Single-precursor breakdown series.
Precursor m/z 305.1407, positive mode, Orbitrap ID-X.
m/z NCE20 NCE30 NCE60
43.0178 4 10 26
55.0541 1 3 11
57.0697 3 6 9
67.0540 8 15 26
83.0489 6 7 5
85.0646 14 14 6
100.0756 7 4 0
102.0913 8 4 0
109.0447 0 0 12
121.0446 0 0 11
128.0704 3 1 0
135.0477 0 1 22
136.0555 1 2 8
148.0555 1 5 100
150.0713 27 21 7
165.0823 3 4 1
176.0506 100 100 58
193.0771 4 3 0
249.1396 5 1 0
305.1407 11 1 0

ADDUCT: [M+H]+
FORMULA: C15H17FN4O2
SMILES: Cc1cc(F)ccc1-n1cc(C(=O)NCC2CCCO2)nn1
